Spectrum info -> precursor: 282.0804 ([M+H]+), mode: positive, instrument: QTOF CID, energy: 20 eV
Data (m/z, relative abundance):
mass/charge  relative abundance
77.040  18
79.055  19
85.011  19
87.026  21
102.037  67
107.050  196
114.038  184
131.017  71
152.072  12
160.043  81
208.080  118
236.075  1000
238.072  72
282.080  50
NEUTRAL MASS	281.0722
FORMULA	C13H15NO4S
SMILES	O=C(COc1ccccc1)NC1(C(=O)O)CCSC1
